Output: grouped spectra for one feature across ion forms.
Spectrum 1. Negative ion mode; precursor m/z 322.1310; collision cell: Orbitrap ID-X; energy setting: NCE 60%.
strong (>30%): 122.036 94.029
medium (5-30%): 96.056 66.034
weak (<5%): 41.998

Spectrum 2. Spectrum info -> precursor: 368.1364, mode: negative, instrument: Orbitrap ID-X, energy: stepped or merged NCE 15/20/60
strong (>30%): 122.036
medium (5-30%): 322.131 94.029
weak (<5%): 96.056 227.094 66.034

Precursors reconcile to 323.1383 from 322.1310 as [M-H]-; 323.1382 from 368.1364 as [M+HCOO]-.
Formula: C17H17N5O2
Fragments: from the [M+HCOO]- precursor, 322.131 C17H16N5O2-, 227.094 C12H11N4O-, 122.036 C5H4N3O-, 96.056 C4H6N3-, 94.029 C5H4NO-
Smiles: Cc1cn[nH]c1NC(=O)Nc1ccc(Cn2ccccc2=O)cc1
